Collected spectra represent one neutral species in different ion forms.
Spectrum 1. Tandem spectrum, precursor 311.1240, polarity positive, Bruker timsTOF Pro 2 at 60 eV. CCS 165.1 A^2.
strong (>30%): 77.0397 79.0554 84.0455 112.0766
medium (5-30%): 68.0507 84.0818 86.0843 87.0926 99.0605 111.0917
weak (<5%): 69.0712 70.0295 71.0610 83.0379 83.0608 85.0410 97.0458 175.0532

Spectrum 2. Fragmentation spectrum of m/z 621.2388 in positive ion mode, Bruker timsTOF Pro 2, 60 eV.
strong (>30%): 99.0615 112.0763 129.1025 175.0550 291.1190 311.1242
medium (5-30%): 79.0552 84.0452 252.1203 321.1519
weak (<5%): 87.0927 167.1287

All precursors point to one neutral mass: 310.1167 from 311.1240 as [M+H]+; 310.1158 from 621.2388 as [2M+H]+.
{"formula": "C12H20F2N2O3S", "fragments": "from the [M+H]+ precursor, 112.0766 C6H10NO+, 111.0917 C6H11N2+, 99.0605 C6H8F+, 84.0818 C5H10N+, 84.0455 C4H6NO+", "smiles": "C1(CS(=O)(=O)NC2CC(=O)N(CC)C2)CCCC1(F)F", "name": "1-(2,2-difluorocyclopentyl)-N-(1-ethyl-5-oxopyrrolidin-3-yl)methanesulfonamide"}
